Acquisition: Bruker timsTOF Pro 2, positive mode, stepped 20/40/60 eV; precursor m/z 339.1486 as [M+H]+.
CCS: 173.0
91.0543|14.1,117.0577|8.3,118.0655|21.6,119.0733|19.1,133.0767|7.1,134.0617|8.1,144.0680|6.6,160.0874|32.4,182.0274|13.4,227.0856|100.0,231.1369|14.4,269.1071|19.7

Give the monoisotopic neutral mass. 338.1413
What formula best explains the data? C15H22N4O3S
In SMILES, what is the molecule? CCCc1nc(CNc2ccc(C)c(S(=O)(=O)N(C)C)c2)no1
